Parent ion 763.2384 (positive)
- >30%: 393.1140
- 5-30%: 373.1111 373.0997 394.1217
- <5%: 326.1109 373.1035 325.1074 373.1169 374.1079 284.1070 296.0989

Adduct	[2M+Na]+
Formula	C16H17F3N4O3
Precursor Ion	C32H34F6N8NaO6+
Groups	amide; methoxy; benzene ring; aryl fluoride
Smiles	COCc1nc2n(n1)CC(NC(=O)c1cc(OC(F)F)ccc1F)CC2
Instrument	Bruker timsTOF Pro 2
Collision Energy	60 eV
Ccs	242.9
